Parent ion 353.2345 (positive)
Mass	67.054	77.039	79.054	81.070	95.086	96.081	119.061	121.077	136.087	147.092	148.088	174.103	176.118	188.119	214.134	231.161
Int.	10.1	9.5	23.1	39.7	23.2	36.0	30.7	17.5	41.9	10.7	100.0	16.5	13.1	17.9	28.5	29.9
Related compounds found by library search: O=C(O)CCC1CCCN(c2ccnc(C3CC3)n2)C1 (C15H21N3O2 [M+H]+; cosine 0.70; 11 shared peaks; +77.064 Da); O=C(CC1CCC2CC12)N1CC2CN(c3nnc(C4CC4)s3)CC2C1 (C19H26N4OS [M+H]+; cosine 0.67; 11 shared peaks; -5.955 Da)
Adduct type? [M+H]+
Neutral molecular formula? C21H28N4O
Major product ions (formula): 148.088 C8H10N3+, 136.087 C7H10N3+, 81.070 C6H9+
Which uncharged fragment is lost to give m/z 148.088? C13H19NO
Molecular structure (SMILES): O=C(CC1CCC2CC12)N1CC2CC(C1)N(c1ccnc(C3CC3)n1)C2
Record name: 2-{bicyclo[3.1.0]hexan-2-yl}-1-[6-(2-cyclopropylpyrimidin-4-yl)-3,6-diazabicyclo[3.2.1]octan-3-yl]ethan-1-one
Which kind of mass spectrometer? Bruker timsTOF Pro 2
Which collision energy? 60 eV
Collision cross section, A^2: 186.6
